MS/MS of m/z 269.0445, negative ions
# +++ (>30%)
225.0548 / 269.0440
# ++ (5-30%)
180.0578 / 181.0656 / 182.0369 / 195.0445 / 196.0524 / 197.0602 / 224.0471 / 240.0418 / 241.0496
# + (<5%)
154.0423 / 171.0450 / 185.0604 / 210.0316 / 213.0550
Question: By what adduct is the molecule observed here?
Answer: [M-H]-
Question: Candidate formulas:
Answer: C9H11N4O4P (-0.1 ppm), C9H3FN10 (-3.1 ppm), C15H10O5 (-3.9 ppm); 19 CHNOPSFCl formulas within 5 ppm
Question: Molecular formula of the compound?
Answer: C15H10O5
Question: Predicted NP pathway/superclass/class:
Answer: Polyketides; Polycyclic aromatic polyketides
Question: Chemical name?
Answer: emodin
Question: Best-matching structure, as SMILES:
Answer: Cc1cc(O)c2c(c1)C(=O)c1cc(O)cc(O)c1C2=O
Question: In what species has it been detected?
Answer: Senna alata, Cassia javanica, Senna sophera, among others
Question: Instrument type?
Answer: Orbitrap ID-X, MSn scans merged into one pseudo-MS2
Question: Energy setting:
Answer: NCE 20/40/60 merged
